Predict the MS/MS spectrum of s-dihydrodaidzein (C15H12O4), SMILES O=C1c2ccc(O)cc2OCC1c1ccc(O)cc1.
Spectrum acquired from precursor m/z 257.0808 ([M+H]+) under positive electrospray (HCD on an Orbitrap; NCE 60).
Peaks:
  53.0383:2%
  77.0382:3%
  91.0538:5%
  95.0487:100%
  103.0538:2%
  107.0487:63%
  121.0279:3%
  121.0642:3%
  123.0436:22%
  135.0436:8%
  137.0229:8%
  163.0384:2%
